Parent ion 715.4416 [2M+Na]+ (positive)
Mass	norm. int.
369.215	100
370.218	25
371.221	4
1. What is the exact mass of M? 346.2256
2. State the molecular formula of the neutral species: C20H30N2O3
3. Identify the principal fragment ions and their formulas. 369.215 C20H30N2NaO3+
4. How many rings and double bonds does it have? 7
5. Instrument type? Bruker timsTOF Pro 2
6. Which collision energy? 40 eV
7. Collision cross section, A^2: 261.2
